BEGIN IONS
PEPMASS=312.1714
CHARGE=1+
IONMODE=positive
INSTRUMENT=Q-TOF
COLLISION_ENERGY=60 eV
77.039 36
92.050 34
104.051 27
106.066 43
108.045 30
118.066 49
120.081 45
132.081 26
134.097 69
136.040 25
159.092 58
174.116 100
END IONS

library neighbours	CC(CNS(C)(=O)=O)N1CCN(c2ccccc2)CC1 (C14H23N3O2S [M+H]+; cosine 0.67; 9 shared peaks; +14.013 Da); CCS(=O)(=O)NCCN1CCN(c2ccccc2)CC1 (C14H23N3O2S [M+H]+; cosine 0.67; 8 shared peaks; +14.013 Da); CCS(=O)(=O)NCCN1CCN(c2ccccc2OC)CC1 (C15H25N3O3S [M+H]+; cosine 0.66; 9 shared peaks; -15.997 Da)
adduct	[M+H]+
neutral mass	311.1634
formula	C18H21N3O2
precursor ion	C18H22N3O2+
fragments	174.116 C11H14N2+; 159.092 C10H11N2+; 134.097 C9H12N+; 120.081 C8H10N+; 118.066 C8H8N+
smiles	CC1CN(Cc2ncccc2C(=O)O)CCN1c1ccccc1
